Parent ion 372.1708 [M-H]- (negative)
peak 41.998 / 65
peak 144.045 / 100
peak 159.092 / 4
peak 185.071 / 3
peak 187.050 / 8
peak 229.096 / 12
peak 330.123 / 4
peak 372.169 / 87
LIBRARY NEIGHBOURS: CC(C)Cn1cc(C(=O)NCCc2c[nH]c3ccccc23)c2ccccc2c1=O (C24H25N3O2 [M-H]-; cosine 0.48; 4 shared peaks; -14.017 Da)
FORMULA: C23H23N3O2
PRECURSOR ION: C23H22N3O2-
DIAGNOSTIC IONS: 41.998 = cyanate
CLASS: Isoquinolines and derivatives / Isoquinolones and derivatives
GROUPS: amide; benzene ring; pyridine; indole
SMILES: CC(C)n1cc(C(=O)NCCc2c[nH]c3ccccc23)c2ccccc2c1=O
INSTRUMENT: Orbitrap ID-X, MSn scans merged into one pseudo-MS2
COLLISION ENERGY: merged NCE 20/40/45/60
